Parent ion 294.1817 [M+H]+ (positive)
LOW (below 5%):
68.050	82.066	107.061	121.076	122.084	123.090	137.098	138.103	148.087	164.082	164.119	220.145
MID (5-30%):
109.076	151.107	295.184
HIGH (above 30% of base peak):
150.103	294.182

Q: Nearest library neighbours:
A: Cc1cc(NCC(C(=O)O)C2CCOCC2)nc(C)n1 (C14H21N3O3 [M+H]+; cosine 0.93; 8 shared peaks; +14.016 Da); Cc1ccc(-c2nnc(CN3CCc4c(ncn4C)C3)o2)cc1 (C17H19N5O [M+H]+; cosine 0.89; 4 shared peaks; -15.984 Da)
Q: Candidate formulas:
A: C8H23N9OS (-0.7 ppm), C15H23N3O3 (+1.6 ppm), C12H24FN3O4 (-2.3 ppm), C8H20FN9O2 (+6.9 ppm), C12H27N3O3S (-9.9 ppm); 14 CHNOPSFCl formulas within 10 ppm
Q: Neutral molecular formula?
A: C15H23N3O3
Q: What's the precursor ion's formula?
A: C15H24N3O3+
Q: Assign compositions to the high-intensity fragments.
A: 150.103 C8H12N3+; 122.084 C7H10N2+; 109.076 C6H9N2+
Q: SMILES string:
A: Cc1nc(C)c(C)c(NCC(C(=O)O)C2CCOCC2)n1
Q: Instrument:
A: Bruker timsTOF Pro 2
Q: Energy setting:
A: 20/40/60 eV combined
Q: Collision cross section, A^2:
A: 172.1
